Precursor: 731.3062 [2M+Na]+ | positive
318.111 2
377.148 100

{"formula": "C20H22N2O4", "fragments": "377.148 C20H22N2NaO4+", "smiles": "c1ccc(Oc2cccc(C(=O)N3CCCC(O)(CC(N)=O)C3)c2)cc1", "instrument": "Bruker timsTOF Pro 2", "collision_energy": "20/40/60 eV combined", "ccs": "260.1"}
